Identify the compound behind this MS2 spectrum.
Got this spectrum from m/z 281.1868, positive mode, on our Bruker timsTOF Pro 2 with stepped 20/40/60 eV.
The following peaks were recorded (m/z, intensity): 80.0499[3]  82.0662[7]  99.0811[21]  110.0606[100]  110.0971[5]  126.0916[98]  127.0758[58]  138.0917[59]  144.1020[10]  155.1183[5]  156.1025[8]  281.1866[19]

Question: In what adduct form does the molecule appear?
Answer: [M+H]+
Question: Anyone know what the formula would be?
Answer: C15H24N2O3
Question: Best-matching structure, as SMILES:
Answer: CCc1noc(CC)c1CNC(=O)C1CCCOC1C
